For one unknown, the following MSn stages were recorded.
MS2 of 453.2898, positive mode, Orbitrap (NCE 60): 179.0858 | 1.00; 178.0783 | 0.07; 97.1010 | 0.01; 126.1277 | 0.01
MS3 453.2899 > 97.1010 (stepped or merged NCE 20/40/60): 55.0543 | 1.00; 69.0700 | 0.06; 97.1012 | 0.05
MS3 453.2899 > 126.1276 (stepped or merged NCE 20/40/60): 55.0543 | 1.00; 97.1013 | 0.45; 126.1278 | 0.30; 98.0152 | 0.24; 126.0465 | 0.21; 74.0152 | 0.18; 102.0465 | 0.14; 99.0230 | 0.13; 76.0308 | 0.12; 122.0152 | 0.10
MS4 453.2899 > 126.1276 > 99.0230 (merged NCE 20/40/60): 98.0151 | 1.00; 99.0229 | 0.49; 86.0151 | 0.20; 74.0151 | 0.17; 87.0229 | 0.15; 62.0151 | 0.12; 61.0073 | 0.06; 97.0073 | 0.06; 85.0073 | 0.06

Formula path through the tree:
C31H37N2O+ -(C24H24N2O)-> C7H13+
C31H37N2O+ -(C23H21NO)-> C8H16N+ -(H13N)-> C8H3+
{"adduct": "[M+H]+", "formula": "C31H36N2O", "class": "Benzenoids > Fluorenes", "smiles": "Cc1cc(C)c(NC(=O)N(Cc2ccc3c(c2)Cc2ccccc2-3)C2CCCCCC2)c(C)c1"}
